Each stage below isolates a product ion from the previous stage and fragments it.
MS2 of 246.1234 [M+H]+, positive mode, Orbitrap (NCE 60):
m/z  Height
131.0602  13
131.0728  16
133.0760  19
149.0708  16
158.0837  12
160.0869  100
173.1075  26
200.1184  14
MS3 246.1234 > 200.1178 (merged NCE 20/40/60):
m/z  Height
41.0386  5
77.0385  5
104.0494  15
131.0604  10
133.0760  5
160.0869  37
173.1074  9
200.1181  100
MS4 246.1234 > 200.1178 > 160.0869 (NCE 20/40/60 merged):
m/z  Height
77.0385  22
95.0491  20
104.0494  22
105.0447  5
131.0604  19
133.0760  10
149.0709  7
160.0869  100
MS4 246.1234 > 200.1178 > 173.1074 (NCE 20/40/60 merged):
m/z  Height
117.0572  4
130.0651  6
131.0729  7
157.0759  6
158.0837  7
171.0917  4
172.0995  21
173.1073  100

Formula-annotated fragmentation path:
C13H16N3O2+ -(CH2O2)-> C12H14N3+ -(C3H4)-> C9H10N3+
C13H16N3O2+ -(CH2O2)-> C12H14N3+ -(CHN)-> C11H13N2+
Question: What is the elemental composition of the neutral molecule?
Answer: C13H15N3O2
Question: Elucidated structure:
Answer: Cc1cc(C)c2c(C3CC3)nn(CC(=O)O)c2n1
